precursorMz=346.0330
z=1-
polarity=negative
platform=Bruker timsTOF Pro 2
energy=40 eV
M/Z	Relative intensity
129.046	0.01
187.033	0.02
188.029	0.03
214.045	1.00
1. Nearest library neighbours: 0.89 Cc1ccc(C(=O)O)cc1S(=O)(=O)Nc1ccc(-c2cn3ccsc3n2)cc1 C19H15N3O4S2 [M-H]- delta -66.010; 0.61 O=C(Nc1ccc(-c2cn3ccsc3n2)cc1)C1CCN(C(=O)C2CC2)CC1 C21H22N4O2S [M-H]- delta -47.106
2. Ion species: [M-H]-
3. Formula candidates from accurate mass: C11H10FN3O9 (+0.5 ppm), C15H13N3O3S2 (+1.3 ppm), C7H14F5N3O3S2 (+1.7 ppm), C9H15ClF5NO3S (+6.2 ppm), C15H13F4NS2 (-6.6 ppm); 112 CHNOPSFCl formulas within 10 ppm
4. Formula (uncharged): C15H13N3O3S2
5. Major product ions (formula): 214.045 C11H8N3S-
6. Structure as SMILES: O=C(O)CSCC(=O)Nc1ccc(-c2cn3ccsc3n2)cc1
